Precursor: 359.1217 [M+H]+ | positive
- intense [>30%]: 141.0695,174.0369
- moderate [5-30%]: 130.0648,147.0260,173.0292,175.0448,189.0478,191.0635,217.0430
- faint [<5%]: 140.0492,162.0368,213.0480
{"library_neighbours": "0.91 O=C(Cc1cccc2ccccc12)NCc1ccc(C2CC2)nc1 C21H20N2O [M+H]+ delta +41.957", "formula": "C22H18N2OS", "smiles": "O=C(Cc1cccc2ccccc12)NCc1cncc(-c2ccsc2)c1", "instrument": "Orbitrap ID-X", "collision_energy": "NCE 60"}
